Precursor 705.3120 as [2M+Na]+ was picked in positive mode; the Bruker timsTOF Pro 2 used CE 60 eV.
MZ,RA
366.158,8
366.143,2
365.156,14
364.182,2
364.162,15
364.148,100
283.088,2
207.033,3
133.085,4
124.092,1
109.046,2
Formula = C18H22F3NO2
Precursor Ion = C36H44F6N2NaO4+
Smiles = O=C(NCC1(c2cccc(C(F)(F)F)c2)CCOCC1)C1CCC1
